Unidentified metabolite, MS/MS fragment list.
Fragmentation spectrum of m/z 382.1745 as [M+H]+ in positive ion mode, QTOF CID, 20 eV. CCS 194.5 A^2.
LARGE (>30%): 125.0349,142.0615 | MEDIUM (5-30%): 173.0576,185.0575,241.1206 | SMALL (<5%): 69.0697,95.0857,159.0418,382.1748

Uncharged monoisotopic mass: 381.1664
Give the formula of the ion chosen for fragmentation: C19H23F3N3O2+
Propose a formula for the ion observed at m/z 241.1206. C14H16F3+
The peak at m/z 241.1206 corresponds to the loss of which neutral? C5H7N3O2
Give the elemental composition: C19H22F3N3O2
Which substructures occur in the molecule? amide; phenol; benzene ring; pyrazole; trifluoromethyl
Deduced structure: Cn1nc(C(=O)NC(c2cccc(C(F)(F)F)c2)C2CCCCC2)cc1O
What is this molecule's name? N-{cyclohexyl[3-(trifluoromethyl)phenyl]methyl}-5-hydroxy-1-methyl-1H-pyrazole-3-carboxamide
